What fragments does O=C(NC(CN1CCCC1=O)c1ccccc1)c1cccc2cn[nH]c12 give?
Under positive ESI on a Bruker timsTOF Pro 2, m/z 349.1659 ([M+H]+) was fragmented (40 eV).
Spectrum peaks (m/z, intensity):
[86.060,3] "C4H8NO+"|[90.034,3] "C6H4N+"|[91.055,5] "C7H7+"|[103.055,3] "C8H7+"|[105.070,6] "C8H9+"|[117.045,7] "C7H5N2+"|[120.081,11] "C8H10N+"|[131.086,4] "C10H11+"|[132.082,4] "C9H10N+"|[143.086,3] "C11H11+"|[144.082,4] "C10H10N+"|[145.040,57] "C8H5N2O+"|[159.081,4] "C11H11O+"|[160.113,12] "C11H14N+"|[170.098,15] "C12H12N+"|[171.085,7]|[187.124,6] "C12H15N2+"|[188.107,100] "C12H14NO+"
Ion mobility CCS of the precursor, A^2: 182.1
